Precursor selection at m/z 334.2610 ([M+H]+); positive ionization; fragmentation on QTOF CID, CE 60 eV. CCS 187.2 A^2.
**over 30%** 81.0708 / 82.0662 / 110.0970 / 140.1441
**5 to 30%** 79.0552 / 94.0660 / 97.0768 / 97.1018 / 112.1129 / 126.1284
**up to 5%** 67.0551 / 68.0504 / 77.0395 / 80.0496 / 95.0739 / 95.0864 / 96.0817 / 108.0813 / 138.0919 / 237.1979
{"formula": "C18H31N5O", "rdbe": "6", "smiles": "CN(CC1CCCCC1)C(=O)CN1CCCC(n2ccnn2)CC1"}
